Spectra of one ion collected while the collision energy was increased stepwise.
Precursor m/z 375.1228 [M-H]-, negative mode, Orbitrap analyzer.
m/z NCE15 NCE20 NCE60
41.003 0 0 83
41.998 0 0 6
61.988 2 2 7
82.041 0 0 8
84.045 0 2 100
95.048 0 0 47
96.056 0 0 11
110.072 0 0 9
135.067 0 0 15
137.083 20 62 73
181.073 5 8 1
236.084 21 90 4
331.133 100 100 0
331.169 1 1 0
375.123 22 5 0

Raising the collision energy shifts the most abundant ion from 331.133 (C17H20ClN4O-) to 84.045 (C4H6NO-).
1. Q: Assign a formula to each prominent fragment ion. 331.133 C17H20ClN4O-, 236.084 C13H15ClNO-, 137.083 C6H9N4-, 135.067 C6H7N4-, 96.056 C4H6N3-, 95.048 C4H5N3-, 84.045 C4H6NO-, 41.003 C2HO-
2. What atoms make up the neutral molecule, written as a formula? C18H21ClN4O3
3. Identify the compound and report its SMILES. Cc1nnc2n1CC(C(=O)O)N(C(=O)CC(C)Cc1ccc(Cl)cc1)C2
4. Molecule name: 7-[4-(4-chlorophenyl)-3-methylbutanoyl]-3-methyl-5H,6H,7H,8H-[1,2,4]triazolo[4,3-a]pyrazine-6-carboxylic acid
